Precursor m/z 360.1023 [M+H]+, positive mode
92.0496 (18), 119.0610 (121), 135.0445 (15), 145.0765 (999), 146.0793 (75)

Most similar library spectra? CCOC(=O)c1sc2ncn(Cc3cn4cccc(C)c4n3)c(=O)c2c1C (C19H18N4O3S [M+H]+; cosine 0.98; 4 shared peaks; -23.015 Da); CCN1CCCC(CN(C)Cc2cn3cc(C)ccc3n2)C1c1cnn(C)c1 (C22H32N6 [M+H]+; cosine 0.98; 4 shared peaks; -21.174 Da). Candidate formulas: C17H17N3O4S (+2.9 ppm), C12H15ClF5N5 (+3.9 ppm), C16H20Cl2FN3O (-4.8 ppm); 104 CHNOPSFCl formulas within 10 ppm. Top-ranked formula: C17H17N3O4S. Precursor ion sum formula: C17H18N3O4S+. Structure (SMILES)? Cc1ccn2cc(CNS(=O)(=O)c3ccc4c(c3)OCCO4)nc2c1. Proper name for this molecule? N-({7-methylimidazo[1,2-a]pyridin-2-yl}methyl)-2,3-dihydro-1,4-benzodioxine-6-sulfonamide. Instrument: Bruker timsTOF Pro 2. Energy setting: 40 eV. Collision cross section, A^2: 185.4.
